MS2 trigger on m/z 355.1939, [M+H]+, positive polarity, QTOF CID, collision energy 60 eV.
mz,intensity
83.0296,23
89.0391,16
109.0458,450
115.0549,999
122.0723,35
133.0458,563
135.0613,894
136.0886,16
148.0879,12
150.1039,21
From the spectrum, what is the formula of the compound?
C20H23FN4O
What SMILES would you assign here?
c1c(F)cccc1C1(C(=O)N2CCCN(c3ccc(C)nn3)CC2)CC1
